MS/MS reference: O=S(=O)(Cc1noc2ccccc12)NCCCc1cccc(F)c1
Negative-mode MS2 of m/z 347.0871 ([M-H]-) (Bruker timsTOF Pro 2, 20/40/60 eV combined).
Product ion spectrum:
big peaks, >30%: m/z 118.030 [C7H4NO-] / 134.061 [C8H8NO-] / 283.125
mid-size peaks, 5-30%: m/z 93.034 / 109.046 [C7H6F-] / 163.067 / 255.119 / 347.088 [C17H16FN2O3S-]
small peaks, <5%: m/z 90.034 [C6H4N-] / 106.043 / 107.050 / 133.053 [C8H7NO-] / 133.066 / 161.072
CCS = 180.2
